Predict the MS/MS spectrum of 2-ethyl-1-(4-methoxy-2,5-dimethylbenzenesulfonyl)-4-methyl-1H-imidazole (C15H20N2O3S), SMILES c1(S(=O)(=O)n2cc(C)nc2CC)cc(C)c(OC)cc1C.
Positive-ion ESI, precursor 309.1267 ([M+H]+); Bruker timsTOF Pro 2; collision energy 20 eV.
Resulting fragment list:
135.081/68%,
151.076/19%,
163.086/3%,
199.043/100%,
201.040/6%,
309.128/30%
CCS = 171.1
